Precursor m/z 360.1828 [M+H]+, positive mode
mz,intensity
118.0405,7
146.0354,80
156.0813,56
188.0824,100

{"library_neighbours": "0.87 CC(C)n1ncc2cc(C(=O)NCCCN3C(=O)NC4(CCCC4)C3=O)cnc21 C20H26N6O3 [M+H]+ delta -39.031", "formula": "C21H21N5O", "fragments": "188.0824 C10H10N3O+; 156.0813 C11H10N+; 146.0354 C7H4N3O+; 118.0405 C6H4N3+", "smiles": "CC(C)n1ncc2cc(C(=O)NCCc3cccc4cccnc34)cnc21", "instrument": "Bruker timsTOF Pro 2", "collision_energy": "40 eV", "ccs": "193.8"}
